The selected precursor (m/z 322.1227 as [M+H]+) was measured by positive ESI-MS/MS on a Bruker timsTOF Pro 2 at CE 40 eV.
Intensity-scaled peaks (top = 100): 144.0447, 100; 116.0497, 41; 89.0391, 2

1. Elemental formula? C15H19N3O3S
2. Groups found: amide; sulfonamide; benzene ring; indole; piperazine
3. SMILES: CCS(=O)(=O)N1CCN(C(=O)c2ccc3[nH]ccc3c2)CC1
